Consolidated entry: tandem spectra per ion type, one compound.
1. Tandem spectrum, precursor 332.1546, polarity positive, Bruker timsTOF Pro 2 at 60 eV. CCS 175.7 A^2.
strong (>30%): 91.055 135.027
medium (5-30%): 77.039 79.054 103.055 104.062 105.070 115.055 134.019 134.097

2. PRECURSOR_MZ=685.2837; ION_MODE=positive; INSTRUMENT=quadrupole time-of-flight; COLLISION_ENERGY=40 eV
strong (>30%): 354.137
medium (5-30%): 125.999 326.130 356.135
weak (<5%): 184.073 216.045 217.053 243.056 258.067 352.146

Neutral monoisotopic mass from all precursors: 331.1473 from 332.1546 as [M+H]+, 331.1472 from 685.2837 as [2M+Na]+.
Question: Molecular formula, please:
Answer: C16H21N5OS
Question: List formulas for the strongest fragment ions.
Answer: from the [M+H]+ precursor, 135.027 C8H7S+; 105.070 C8H9+; 104.062 C8H8+; 103.055 C8H7+; 91.055 C7H7+
Question: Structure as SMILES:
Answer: CNC(=O)C(Cc1ccccc1)Sc1nnnn1C1CCCC1
